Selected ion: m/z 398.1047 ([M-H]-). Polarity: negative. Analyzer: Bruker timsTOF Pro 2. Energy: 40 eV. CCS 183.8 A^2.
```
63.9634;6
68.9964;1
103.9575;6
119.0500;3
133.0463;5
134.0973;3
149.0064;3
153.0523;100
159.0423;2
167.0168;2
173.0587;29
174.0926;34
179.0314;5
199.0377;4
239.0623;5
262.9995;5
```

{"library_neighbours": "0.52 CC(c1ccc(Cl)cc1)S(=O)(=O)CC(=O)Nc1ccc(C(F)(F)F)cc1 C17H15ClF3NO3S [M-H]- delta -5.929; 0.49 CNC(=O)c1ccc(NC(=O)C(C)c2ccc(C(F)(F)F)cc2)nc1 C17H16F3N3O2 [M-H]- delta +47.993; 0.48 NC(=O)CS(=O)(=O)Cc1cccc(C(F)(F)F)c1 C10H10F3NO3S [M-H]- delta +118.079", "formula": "C19H20F3NO3S", "precursor_ion": "C19H19F3NO3S-", "smiles": "CC(C)c1cccc(NC(=O)CS(=O)(=O)Cc2ccccc2C(F)(F)F)c1"}
